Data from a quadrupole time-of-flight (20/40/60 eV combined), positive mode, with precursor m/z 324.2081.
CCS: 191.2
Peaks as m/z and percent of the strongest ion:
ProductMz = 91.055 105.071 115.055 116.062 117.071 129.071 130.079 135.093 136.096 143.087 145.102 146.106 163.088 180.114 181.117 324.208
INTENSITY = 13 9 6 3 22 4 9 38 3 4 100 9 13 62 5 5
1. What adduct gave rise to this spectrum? [M+H]+
2. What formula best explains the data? C20H25N3O
3. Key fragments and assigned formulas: 180.114 C9H14N3O+, 145.102 C11H13+, 135.093 C8H11N2+
4. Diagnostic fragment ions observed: 91.055 = benzyl/tropylium
5. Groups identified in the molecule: amide, benzene ring, pyrazole
6. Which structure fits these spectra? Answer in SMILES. CC1(C)CC(NC(=O)Cc2n[nH]c3c2CCCC3)c2ccccc21
